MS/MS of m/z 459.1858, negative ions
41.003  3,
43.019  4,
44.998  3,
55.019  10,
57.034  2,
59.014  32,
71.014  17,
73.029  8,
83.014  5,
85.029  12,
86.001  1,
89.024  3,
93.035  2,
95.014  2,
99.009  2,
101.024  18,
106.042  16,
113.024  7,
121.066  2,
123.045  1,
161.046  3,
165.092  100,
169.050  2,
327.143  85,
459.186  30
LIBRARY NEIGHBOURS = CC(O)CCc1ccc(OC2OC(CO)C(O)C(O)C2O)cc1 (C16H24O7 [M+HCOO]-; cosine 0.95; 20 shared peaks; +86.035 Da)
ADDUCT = [M-H]-
CANDIDATE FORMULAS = C17H30FN8O2PS (-0.7 ppm), C21H32O11 (-3.0 ppm), C19H30F5N2O3P (+3.6 ppm); 107 CHNOPSFCl formulas within 5 ppm
FORMULA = C21H32O11
FRAGMENTS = 165.092 C10H13O2-, 106.042 C7H6O-, 101.024 C4H5O3-, 85.029 C4H5O2-, 73.029 C3H5O2-, 71.014 C3H3O2-, 59.014 C2H3O2-, 55.019 C3H3O-
DIAGNOSTIC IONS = 113.024 = hexuronic-acid or hexose ring fragment, 59.014 = acetate or sugar cross-ring ion
GROUPS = phenol; alcohol; glycoside; benzene ring
SMILES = CC(CCc1ccc(O)cc1)OC1OC(COC2OC(CO)C(O)C2O)C(O)C(O)C1O
NAME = 6''-Arabinosylrhododendrin
MAIN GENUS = Betula
INSTRUMENT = Orbitrap ID-X, MSn scans merged into one pseudo-MS2
COLLISION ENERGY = stepped or merged NCE 20/30/40/60
